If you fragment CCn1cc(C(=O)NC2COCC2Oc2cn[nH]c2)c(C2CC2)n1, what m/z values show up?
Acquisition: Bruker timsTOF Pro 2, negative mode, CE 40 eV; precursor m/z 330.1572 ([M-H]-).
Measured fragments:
minor	83.0254 [C3H3N2O-] 109.0411 [C5H5N2O-]
intermediate	84.0092 [C3H2NO2-] 135.0919 [C8H11N2-] 174.0672 [C9H8N3O-] 220.1094 [C11H14N3O2-]
dominant	82.0180 192.0779 [C9H10N3O2-]
